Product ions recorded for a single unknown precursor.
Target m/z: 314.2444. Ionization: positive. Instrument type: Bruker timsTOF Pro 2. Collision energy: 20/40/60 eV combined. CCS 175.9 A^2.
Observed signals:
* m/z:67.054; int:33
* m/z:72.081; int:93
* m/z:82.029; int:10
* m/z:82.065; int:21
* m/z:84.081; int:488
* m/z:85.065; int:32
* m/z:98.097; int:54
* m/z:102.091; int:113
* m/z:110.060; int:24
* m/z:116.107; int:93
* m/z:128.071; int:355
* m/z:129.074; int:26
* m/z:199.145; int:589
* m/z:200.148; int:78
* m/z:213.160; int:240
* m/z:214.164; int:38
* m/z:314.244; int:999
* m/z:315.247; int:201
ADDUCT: [M+H]+
FORMULA: C16H31N3O3
SMILES: CC1CN(C(C)(C)CNC(=O)N2CCCC(O)C2)CC(C)O1
